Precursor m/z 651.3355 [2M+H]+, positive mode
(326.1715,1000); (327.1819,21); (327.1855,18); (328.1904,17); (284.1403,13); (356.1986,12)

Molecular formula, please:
C16H19N7O
Can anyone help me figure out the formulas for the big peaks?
326.1715 C16H20N7O+
Count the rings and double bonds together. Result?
11
Which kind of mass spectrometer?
Bruker timsTOF Pro 2
Which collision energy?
40 eV
Collision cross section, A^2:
246.8
